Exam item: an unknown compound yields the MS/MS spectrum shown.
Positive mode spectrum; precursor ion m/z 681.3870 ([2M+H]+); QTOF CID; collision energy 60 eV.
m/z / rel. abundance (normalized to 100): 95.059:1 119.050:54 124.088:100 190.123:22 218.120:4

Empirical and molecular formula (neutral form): C19H24N4O2. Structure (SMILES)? Cc1ccccc1C(=O)NC(C(=O)N1CCc2[nH]ncc2C1)C(C)C.
